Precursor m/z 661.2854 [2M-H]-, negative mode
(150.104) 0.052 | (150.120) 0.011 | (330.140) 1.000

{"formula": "C16H21N5OS", "fragments": "330.140 C16H20N5OS-; 150.104 C8H12N3-", "smiles": "O=C(Nc1nc(C2CCC2)cs1)N1CCC(c2ncc[nH]2)CC1", "instrument": "Bruker timsTOF Pro 2", "collision_energy": "20 eV", "ccs": "243.5"}
